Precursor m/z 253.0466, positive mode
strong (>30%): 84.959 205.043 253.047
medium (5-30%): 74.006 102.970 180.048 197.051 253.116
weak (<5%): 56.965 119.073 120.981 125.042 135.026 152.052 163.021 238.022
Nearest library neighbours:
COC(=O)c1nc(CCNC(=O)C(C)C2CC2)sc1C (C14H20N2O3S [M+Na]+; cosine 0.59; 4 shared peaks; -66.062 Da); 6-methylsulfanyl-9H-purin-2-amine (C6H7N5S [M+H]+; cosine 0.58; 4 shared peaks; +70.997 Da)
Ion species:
[M+H]+
Possible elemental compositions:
C7H9FN2O7 (-0.2 ppm), C11H12N2OS2 (+0.9 ppm), C9H13ClO6 (-2.9 ppm), C6H7F3N6S (-4.7 ppm); 16 CHNOPSFCl formulas within 5 ppm
State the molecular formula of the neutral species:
C11H12N2OS2
Which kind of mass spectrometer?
Orbitrap ID-X
Which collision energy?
NCE 45
